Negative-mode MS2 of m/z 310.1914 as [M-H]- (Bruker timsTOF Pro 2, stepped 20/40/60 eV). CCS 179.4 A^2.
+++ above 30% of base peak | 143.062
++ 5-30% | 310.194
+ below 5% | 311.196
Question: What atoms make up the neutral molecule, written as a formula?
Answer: C19H25N3O
Question: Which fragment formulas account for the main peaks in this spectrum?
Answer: 143.062 C9H7N2-
Question: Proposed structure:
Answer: CC1CCCC(NC(=O)C(C)n2ccnc2-c2ccccc2)C1
